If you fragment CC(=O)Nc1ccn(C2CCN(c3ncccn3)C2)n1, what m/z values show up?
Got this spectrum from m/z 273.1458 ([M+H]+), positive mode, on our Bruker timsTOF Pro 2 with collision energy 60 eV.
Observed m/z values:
mz = [68.0495, 78.0346, 79.0295, 80.0374, 81.0450, 84.0558, 95.0608, 96.0560, 105.0459, 106.0411, 106.0532, 108.0564, 119.0616, 120.0574, 121.0767, 131.0608, 132.0569, 133.0648, 146.0725, 148.0874];
intensity = [7, 60, 100, 13, 9, 9, 11, 16, 8, 9, 6, 23, 25, 10, 8, 11, 27, 63, 27, 30];
assignment = ["C4H6N+", "C5H4N+", "C4H3N2+", "C4H4N2+", "C4H5N2+", "C3H6N3+", "C5H7N2+", "C4H6N3+", "C6H5N2+", "C5H4N3+", "C6H6N2+", "C5H6N3+", "C7H7N2+", "C6H6N3+", "C7H9N2+", "C8H7N2+", "C7H6N3+", "", "C8H8N3+", "C8H10N3+"]
CCS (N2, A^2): 155.3
